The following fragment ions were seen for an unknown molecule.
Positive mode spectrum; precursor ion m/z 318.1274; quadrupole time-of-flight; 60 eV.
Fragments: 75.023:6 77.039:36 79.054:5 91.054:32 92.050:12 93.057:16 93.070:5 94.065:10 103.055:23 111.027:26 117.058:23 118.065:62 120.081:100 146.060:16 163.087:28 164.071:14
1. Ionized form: [M+H]+
2. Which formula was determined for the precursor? C16H20N3O2S+
3. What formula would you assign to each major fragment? 163.087 C9H11N2O+, 120.081 C8H10N+, 118.065 C8H8N+, 111.027 C6H7S+, 77.039 C6H5+
4. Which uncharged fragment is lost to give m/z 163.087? C7H9NOS
5. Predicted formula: C16H19N3O2S
6. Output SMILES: CC(Nc1cccc(C(N)=O)c1)C(=O)NCCc1cccs1
